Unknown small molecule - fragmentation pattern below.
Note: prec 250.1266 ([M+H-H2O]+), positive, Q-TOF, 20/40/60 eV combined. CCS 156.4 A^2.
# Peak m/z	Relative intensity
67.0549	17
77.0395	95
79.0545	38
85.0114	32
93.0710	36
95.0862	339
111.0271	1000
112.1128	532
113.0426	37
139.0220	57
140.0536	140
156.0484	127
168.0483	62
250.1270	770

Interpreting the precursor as [M+H-H2O]+ gives M = 250.1266 + 17.0033, i.e. 267.1299 Da.
We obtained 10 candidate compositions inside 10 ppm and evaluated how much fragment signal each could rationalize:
C11H22FNO3S -2.1 ppm, 91%
C14H21NO2S +2.2 ppm, 100%
C9H16F3N5O -3.0 ppm, 42%
C7H18FN7OS +8.0 ppm, 90%
Top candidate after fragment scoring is C14H21NO2S at +2.2 ppm with RDBE 5.
Main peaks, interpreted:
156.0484 C7H10NOS+, loss of C7H10
140.0536 C7H10NS+, loss of C7H10O
112.1128 C7H14N+, loss of C7H6OS
111.0271 C6H7S+, loss of C8H13NO
95.0862 C7H11+, loss of C7H9NOS
Fragment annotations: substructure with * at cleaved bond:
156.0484 *NC(=O)C(C)c1cccs1
112.1128 *NCC1(*)CCCCC1
111.0271 *C(C)c1cccs1
95.0862 *CC1(*)CCCCC1
In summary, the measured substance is CC(C(=O)NCC1(O)CCCCC1)c1cccs1, of composition C14H21NO2S.
